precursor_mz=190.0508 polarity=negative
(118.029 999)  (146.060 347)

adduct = [M-H]-
neutral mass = 191.0582
formula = C10H9NO3
fragments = 146.060 C9H8NO-; 118.029 C7H4NO-
groups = carboxylic acid, benzene ring
smiles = c1(CCC(=O)O)nc2ccccc2o1
instrument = Orbitrap ID-X
collision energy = NCE 30%
